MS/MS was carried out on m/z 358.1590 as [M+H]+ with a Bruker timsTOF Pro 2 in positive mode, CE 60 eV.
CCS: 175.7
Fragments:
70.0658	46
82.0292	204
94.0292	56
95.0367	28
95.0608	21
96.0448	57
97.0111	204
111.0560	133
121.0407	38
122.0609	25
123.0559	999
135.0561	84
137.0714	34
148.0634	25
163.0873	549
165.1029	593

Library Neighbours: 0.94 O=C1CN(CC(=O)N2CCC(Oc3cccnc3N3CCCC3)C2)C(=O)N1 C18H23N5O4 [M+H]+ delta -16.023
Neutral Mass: 357.1511
Candidate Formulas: C16H24FN3O3S (-1.4 ppm), C19H23N3O2S (+1.8 ppm), C9H21F2N9O2S (+2.9 ppm), C9H24FN9OS2 (-3.4 ppm), C15H29ClFNO3S (-6.6 ppm); 68 CHNOPSFCl formulas within 10 ppm
Formula: C19H23N3O2S
Fragments: 165.1029 C9H13N2O+; 163.0873 C9H11N2O+; 135.0561 C7H7N2O+; 123.0559 C6H7N2O+; 97.0111 C5H5S+; 96.0448 C5H6NO+; 94.0292 C5H4NO+; 82.0292 C4H4NO+
Smiles: O=C(Cc1cccs1)N1CCC(Oc2cccnc2N2CCCC2)C1
